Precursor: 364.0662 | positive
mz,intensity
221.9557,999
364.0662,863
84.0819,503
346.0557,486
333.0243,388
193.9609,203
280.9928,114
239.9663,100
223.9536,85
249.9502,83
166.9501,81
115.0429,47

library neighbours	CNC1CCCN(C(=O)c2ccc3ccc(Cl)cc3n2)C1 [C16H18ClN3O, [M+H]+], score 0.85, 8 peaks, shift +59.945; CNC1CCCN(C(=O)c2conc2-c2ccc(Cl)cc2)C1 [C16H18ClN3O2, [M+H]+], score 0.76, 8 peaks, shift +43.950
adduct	[M+H]+
neutral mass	363.0582
formula	C16H18BrN3O2
fragments	346.0557 C16H17BrN3O+, 333.0243 C15H14BrN2O2+, 221.9557 C9H5BrNO+, 193.9609 C8H5BrN+, 84.0819 C5H10N+
diagnostic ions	84.0819 = tetrahydropyridinium (piperidine type)
smiles	CNC1CCCN(C(=O)c2cc(=O)c3cc(Br)ccc3[nH]2)C1
instrument	Bruker timsTOF Pro 2
collision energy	20/40/60 eV combined
ccs	176.5
